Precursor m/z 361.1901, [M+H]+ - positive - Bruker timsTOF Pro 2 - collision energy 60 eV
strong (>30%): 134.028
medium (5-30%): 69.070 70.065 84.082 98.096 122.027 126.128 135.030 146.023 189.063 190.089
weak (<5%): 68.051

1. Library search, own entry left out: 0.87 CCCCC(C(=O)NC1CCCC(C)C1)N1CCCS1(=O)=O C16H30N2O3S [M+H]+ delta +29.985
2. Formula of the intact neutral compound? C15H28N4O4S
3. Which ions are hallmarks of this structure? 84.082 = tetrahydropyridinium (piperidine type)
4. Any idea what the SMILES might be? CCCCC(C(=O)N1CCC(NC(N)=O)CC1)N1CCCS1(=O)=O
